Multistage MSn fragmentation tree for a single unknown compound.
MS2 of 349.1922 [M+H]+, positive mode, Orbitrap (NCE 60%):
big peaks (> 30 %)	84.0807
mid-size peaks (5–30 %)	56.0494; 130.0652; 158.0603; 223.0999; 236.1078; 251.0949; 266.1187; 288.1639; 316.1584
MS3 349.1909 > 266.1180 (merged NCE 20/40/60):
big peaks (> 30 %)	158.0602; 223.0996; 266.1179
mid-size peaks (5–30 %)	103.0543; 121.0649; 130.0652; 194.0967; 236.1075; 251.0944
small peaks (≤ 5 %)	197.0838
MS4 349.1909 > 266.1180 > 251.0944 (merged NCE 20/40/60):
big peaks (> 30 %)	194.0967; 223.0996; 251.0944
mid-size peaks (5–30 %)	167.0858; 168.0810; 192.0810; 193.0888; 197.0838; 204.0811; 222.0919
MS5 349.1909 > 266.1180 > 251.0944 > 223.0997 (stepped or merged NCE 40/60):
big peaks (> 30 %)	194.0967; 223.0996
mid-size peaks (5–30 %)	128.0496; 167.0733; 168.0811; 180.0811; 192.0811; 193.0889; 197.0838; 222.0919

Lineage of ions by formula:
C22H25N2O2+ -(C5H9N)-> C17H16NO2+ -(CH3)-> C16H13NO2+ -(CO)-> C15H13NO+
FORMULA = C22H24N2O2
SMILES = COc1ccc(-c2cc(C(O)C3CCCCN3)c3ccccc3n2)cc1
